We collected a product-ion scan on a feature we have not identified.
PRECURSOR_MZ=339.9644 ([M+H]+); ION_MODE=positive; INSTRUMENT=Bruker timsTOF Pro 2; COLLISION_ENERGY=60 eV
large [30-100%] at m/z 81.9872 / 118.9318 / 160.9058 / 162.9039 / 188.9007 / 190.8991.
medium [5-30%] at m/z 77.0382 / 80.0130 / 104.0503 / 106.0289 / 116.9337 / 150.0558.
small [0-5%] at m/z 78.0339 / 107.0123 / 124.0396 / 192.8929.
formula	C13H10BrNO3S
smiles	O=C(Nc1ccc2c(c1)OCCO2)c1ccc(Br)s1
name	5-bromo-N-(2,3-dihydro-1,4-benzodioxin-6-yl)thiophene-2-carboxamide
